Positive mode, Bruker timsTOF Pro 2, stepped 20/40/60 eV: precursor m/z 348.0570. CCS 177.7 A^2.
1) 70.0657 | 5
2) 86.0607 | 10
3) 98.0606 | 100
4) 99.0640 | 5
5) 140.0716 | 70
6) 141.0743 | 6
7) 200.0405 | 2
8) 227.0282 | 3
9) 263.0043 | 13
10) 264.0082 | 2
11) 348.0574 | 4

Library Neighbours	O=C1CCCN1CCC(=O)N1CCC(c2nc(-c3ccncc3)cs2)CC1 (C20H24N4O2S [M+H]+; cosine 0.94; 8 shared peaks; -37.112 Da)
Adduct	[M+H]+
Formula	C16H14ClN3O2S
Fragments	263.0043 C12H8ClN2OS+, 98.0606 C5H8NO+, 86.0607 C4H8NO+
Diagnostic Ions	70.0657 = pyrrolinium (proline/pyrrolidine immonium)
Smiles	O=C1CCCN1CCc1nc(-c2sc3ccccc3c2Cl)no1
